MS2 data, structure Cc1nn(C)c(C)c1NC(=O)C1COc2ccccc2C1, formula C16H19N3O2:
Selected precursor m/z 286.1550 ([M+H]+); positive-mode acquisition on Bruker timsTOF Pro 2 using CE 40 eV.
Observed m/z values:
strong (>30%): 105.0702 [C8H9+] 109.0766 [C6H9N2+] 124.0873 [C6H10N3+] 126.1030 [C6H12N3+] 133.0653 [C9H9O+] 180.1136 [C9H14N3O+]
medium (5-30%): 95.0606 [C5H7N2+] 162.1031 [C9H12N3+]
